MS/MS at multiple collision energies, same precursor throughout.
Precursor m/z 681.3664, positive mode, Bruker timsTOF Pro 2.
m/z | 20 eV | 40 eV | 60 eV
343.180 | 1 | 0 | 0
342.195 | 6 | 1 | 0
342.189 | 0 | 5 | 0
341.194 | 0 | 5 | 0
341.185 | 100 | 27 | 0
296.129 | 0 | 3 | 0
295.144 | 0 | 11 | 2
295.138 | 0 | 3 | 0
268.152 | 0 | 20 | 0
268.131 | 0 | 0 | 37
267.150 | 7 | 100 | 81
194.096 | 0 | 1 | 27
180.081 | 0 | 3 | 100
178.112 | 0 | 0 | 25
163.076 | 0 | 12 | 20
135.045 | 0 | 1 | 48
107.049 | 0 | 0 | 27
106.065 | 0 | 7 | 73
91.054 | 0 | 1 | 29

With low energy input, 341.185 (C20H25N2O3+) is the prominent product ion; with high energy input, 180.081 (C13H10N+) is.
ADDUCT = [2M+H]+
FRAGMENTS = 341.185 C20H25N2O3+; 295.144 C18H19N2O2+; 267.150 C17H19N2O+; 194.096 C14H12N+; 180.081 C13H10N+; 178.112 C10H14N2O+; 163.076 C10H11O2+; 135.045 C8H7O2+
FORMULA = C20H24N2O3
SMILES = CCOC(=O)C(Nc1ccc(CC(=O)N(C)C)cc1)c1ccccc1
